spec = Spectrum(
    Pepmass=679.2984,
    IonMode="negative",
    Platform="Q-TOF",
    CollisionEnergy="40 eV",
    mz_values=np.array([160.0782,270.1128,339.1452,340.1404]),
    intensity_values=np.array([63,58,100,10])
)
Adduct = [2M-H]-
Neutral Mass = 340.1535
Formula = C18H20N4O3
Fragments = 339.1452 C18H19N4O3-; 270.1128 C16H16NO3-; 160.0782 C10H10NO-
Smiles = O=C(NC1CC(C(=O)O)CC1n1ccnn1)c1ccc(C2CC2)cc1
Name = (3R,4S)-3-(4-cyclopropylbenzamido)-4-(1H-1,2,3-triazol-1-yl)cyclopentane-1-carboxylic acid
